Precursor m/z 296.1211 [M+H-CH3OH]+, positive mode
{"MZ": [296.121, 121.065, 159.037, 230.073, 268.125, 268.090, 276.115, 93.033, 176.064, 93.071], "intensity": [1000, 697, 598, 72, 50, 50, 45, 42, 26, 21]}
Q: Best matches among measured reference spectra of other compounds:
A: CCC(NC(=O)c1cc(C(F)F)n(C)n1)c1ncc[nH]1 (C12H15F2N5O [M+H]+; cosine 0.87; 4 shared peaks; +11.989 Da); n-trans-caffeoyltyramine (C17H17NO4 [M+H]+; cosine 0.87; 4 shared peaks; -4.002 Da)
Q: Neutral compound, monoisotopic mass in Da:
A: 327.1394
Q: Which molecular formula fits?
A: C15H19F2N3O3
Q: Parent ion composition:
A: C14H16F2N3O2+
Q: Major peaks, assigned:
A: 268.125 C13H16F2N3O+, 268.090 C12H12F2N3O2+, 230.073 C9H10F2N3O2+, 159.037 C6H5F2N2O+, 121.065 C8H9O+
Q: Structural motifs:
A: ester; amide; methoxy; pyrazole
Q: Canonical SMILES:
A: COC(=O)C1C2CCC(C2)C1NC(=O)c1cnn(C)c1C(F)F
Q: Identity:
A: methyl 3-[5-(difluoromethyl)-1-methyl-1H-pyrazole-4-amido]bicyclo[2.2.1]heptane-2-carboxylate
Q: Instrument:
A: Bruker timsTOF Pro 2
Q: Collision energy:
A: 20 eV
Q: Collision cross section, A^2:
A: 160.5
